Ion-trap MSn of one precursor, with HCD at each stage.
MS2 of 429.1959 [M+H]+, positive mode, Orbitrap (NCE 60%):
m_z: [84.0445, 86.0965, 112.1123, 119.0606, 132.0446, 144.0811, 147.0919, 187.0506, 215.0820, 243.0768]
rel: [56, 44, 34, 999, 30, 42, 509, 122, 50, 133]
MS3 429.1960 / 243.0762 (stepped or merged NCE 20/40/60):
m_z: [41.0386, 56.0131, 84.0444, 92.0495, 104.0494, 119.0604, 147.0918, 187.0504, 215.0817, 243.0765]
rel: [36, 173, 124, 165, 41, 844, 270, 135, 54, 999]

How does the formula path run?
C22H29N4O3S+, minus C9H18N2S gives C13H11N2O3+
{"formula": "C22H28N4O3S", "smiles": "N1(CCCN(CC)CC)C(=O)C(O)=C(C(=O)c2sc(C)nc2C)C1c1ccncc1"}
